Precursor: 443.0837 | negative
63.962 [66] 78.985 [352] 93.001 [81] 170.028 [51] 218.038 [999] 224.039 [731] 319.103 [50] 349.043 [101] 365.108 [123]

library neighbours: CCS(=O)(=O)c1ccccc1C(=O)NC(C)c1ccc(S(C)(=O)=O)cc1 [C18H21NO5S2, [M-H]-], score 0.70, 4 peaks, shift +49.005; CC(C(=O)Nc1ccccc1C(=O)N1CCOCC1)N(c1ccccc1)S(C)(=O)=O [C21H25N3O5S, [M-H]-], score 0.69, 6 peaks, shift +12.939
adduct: [M-H]-
formula: C22H21ClN2O4S
fragments: 224.039 C10H10NO3S-; 218.038 C12H9ClNO-; 78.985 CH3O2S-
smiles: CC(C(=O)Nc1cc(Cl)ccc1Oc1ccccc1)N(c1ccccc1)S(C)(=O)=O
instrument: Orbitrap ID-X
collision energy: NCE 30
